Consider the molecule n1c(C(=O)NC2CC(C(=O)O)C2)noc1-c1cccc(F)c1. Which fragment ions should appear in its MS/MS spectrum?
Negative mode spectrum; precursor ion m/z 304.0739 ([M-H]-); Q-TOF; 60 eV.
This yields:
[75.025,63]
[95.030,100] <C6H4F->
[100.020,9]
[111.026,2]
[120.025,58]
[145.021,3] <C8H2FN2->
[163.031,92] <C8H4FN2O->
Collision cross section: 185.6
